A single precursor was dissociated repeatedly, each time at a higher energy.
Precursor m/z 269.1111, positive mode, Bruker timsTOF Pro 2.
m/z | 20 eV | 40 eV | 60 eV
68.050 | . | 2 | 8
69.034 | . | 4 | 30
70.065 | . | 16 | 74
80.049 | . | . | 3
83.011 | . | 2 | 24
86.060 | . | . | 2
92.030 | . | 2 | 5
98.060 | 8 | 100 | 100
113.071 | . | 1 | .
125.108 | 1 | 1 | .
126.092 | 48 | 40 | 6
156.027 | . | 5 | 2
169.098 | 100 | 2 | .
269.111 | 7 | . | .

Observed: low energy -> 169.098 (C8H13N2O2+) base peak; high energy -> 98.060 (C5H8NO+) base peak.
Q: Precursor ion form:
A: [M+H]+
Q: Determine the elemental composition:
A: C10H15F3N2O3
Q: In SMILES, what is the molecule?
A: O=C(NCCCN1CCCC1=O)OCC(F)(F)F
